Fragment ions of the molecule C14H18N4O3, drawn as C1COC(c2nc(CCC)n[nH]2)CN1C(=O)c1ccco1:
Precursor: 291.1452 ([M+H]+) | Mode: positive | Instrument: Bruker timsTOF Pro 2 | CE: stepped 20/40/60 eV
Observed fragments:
291.1455 76 C14H19N4O3+
223.1195 8 C10H15N4O2+
220.1085 27
204.1133 7
202.0980 6
180.0658 8 C9H10NO3+
179.1296 5 C9H15N4+
174.1029 10
154.0977 5 C7H12N3O+
138.0553 33 C7H8NO2+
95.0132 100 C5H3O2+
94.0292 6 C5H4NO+
CCS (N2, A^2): 165.0
